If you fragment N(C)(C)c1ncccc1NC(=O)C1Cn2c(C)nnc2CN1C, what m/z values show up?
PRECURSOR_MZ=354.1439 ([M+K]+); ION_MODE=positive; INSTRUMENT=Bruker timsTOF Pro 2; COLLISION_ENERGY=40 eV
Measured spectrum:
high (> 30 %): 122.0711	131.0602	164.1177
CCS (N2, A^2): 178.3
